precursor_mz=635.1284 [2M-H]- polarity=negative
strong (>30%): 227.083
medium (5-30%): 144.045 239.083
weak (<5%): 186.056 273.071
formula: C15H14N2O4S
groups: carboxylic acid, amide, thioether, benzene ring, pyridine
name: 3-(1-oxo-1,2-dihydroisoquinoline-3-amido)thiolane-3-carboxylic acid
smiles: O=C(NC1(C(=O)O)CCSC1)c1cc2ccccc2c(=O)[nH]1
instrument: Bruker timsTOF Pro 2
collision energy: 60 eV
ccs: 241.8
